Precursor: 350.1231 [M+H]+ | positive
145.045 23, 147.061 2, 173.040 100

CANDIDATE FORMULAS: C13H24ClN5S2 (-1.0 ppm), C12H20ClN5O5 (+1.5 ppm), C18H20FNO3S (+3.0 ppm), C11H24ClNO9 (+5.3 ppm), C9H19F3N5O4P (+9.0 ppm); 78 CHNOPSFCl formulas within 10 ppm
FORMULA: C18H20FNO3S
FRAGMENTS: 173.040 C11H6FO+; 145.045 C10H6F+
SMILES: c1cccc2c(F)ccc(C(=O)NC3CCC(S(C)(=O)=O)CC3)c12
INSTRUMENT: Bruker timsTOF Pro 2
COLLISION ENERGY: 40 eV
CCS: 179.8
